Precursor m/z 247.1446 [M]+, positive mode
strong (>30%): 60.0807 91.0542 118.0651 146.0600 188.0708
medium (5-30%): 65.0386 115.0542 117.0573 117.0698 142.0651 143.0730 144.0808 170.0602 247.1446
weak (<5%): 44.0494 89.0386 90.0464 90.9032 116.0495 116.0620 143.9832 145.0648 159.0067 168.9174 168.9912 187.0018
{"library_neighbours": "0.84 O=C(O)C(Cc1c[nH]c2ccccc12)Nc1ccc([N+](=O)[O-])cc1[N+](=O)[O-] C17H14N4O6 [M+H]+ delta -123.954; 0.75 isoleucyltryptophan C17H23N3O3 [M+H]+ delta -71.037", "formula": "C14H19N2O2+", "neutral_losses": "C3H9N (trimethylamine) to 188.0708", "diagnostic_ions": "60.0807 = protonated trimethylamine", "smiles": "C[N+](C)(C)C(Cc1c[nH]c2ccccc12)C(=O)O", "name": "Hypaphorine", "reported_from": "Erythrina suberosa, Pisolithus tinctorius, among others", "instrument": "Orbitrap ID-X, MSn scans merged into one pseudo-MS2", "collision_energy": "NCE 15/20/40/60 merged"}
